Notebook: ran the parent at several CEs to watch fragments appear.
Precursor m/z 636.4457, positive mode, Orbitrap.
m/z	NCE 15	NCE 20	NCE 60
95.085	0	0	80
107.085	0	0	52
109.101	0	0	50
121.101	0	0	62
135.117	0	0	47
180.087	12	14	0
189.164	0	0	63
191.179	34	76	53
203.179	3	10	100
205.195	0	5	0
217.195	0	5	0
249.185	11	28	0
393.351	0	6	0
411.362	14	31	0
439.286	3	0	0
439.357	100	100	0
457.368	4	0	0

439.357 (C30H47O2+) is most intense at low collision energy but is overtaken by 203.179 (C15H23+) at high collision energy.
Which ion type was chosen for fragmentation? [M+NH4]+. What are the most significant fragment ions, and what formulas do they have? 439.357 C30H47O2+, 411.362 C29H47O+, 249.185 C16H25O2+, 203.179 C15H23+, 191.179 C14H23+, 189.164 C14H21+, 135.117 C10H15+, 121.101 C9H13+. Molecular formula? C36H58O8. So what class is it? Lipids and lipid-like molecules > Prenol lipids. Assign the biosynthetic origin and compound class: Terpenoids; Triterpenoids; Oleanane triterpenoids. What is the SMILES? CC1(C)CCC2(C(=O)OC3OC(CO)C(O)C(O)C3O)CCC3(C)C(=CCC4C5(C)CCC(O)C(C)(C)C5CCC43C)C2C1.
